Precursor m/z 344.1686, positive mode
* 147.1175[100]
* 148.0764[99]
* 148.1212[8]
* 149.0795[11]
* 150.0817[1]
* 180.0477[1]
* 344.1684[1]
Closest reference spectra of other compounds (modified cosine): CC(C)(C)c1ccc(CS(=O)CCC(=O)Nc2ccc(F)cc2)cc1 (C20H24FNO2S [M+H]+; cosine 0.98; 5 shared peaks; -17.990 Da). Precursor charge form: [M+H]+. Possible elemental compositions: C20H25NO2S (+2.1 ppm), C11H22N9O2P (-6.1 ppm), C15H23F2N5S (-8.4 ppm); 47 CHNOPSFCl formulas within 10 ppm. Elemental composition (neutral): C20H25NO2S. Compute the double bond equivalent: 9. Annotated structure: CC(C)(C)c1ccc(CS(=O)CCC(=O)Nc2ccccc2)cc1. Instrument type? Bruker timsTOF Pro 2. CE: 20 eV. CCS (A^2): 188.1.
